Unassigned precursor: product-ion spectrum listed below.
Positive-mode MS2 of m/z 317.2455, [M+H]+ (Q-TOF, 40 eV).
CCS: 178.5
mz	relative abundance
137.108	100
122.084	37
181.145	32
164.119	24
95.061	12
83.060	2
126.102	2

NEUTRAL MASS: 316.2375
PRECURSOR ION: C17H29N6+
FRAGMENTS: 181.145 C9H17N4+; 164.119 C9H14N3+; 137.108 C8H13N2+; 122.084 C7H10N2+; 95.061 C5H7N2+
FORMULA: C17H28N6
RDBE: 7
GROUPS: secondary amine, pyrazole
SMILES: CC(C)c1nc2n(n1)CC(NCc1c[nH]nc1C(C)(C)C)CC2
